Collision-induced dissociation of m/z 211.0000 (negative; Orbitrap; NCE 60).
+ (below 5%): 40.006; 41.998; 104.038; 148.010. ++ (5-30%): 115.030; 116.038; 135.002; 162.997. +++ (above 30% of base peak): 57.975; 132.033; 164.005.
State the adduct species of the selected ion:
[M-H]-
Neutral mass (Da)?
212.0078
Which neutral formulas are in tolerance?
C13H2F2O (-0.4 ppm), C7H10ClFO2S (-0.6 ppm), C5H4ClF3N4 (-1.8 ppm), C8H8N2OS2 (-2.5 ppm), C10H9ClOS (+4.8 ppm); 8 CHNOPSFCl formulas within 5 ppm
Which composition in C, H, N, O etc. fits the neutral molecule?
C8H8N2OS2
What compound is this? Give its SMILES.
CSC1=N[S+]([O-])c2ccccc2N1
